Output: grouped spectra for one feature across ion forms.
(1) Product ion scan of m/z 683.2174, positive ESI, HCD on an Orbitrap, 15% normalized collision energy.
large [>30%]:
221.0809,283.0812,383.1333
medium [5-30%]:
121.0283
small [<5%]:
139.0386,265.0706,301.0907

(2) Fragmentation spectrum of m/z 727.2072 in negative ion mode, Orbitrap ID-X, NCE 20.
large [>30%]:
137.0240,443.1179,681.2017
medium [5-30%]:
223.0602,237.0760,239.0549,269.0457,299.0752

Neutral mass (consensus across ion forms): 682.2101 from 683.2174 as [M+H]+; 682.2090 from 727.2072 as [M+HCOO]-
Deduce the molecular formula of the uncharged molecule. C31H38O17. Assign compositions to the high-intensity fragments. from the [M+HCOO]- precursor, 681.2017 C31H37O17-; 443.1179 C19H23O12-; 239.0549 C11H11O6-; 223.0602 C11H11O5-; 137.0240 C7H5O3-. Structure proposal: COc1cc(C=CC(=O)OC2C(O)C(CO)OC2(CO)OC2OC(COC(=O)c3ccc(O)cc3)C(O)C(O)C2O)cc(OC)c1OC. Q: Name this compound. Tenuifoliside A.
